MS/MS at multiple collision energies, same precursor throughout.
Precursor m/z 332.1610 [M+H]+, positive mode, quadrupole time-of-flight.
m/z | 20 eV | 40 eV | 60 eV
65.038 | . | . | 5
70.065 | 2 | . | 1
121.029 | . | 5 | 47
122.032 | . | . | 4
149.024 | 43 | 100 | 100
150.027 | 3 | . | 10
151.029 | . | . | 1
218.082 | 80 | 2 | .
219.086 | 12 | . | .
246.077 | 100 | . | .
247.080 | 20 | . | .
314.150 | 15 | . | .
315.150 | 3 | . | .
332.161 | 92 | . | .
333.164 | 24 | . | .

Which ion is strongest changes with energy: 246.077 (C13H12NO4+) at the low end, 149.024 (C8H5O3+) at the high end.
Peak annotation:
314.150 C17H20N3O3+; 246.077 C13H12NO4+; 218.082 C12H12NO3+; 149.024 C8H5O3+; 121.029 C7H5O2+
Neutral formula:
C17H21N3O4
In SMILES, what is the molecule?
O=C(NC1CCNC1)C1CCCN1C(=O)c1ccc2c(c1)OCO2
